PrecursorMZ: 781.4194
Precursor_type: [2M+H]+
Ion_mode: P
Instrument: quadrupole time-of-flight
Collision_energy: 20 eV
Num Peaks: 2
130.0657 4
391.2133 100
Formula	C23H26N4O2
Groups	amide; tertiary amine; benzene ring; indole
Smiles	c1ccc(C(=O)NC2CC2)cc1NC(=O)CN(CC)Cc1ccc2[nH]ccc2c1
Name	N-cyclopropyl-3-(2-{ethyl[(1H-indol-5-yl)methyl]amino}acetamido)benzamide
